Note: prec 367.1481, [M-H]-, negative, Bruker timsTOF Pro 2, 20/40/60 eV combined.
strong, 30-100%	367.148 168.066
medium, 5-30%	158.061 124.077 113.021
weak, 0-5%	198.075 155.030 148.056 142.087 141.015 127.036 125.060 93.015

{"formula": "C18H22F2N2O4", "fragments": "168.066 C8H10NO3-; 158.061 C10H8NO-; 125.060 C7H9O2-; 124.077 C7H10NO-; 113.021 C6H3F2-", "smiles": "O=C(O)C1CCC(NC(=O)N2CCOC(c3ccc(F)c(F)c3)C2)CC1"}
